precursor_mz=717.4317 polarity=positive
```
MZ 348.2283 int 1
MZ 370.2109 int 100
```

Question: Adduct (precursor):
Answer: [2M+Na]+
Question: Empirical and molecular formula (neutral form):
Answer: C19H29N3O3
Question: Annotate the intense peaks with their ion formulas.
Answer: 370.2109 C19H29N3NaO3+
Question: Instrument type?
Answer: Bruker timsTOF Pro 2
Question: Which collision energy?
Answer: 20 eV
Question: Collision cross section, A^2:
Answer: 267.7
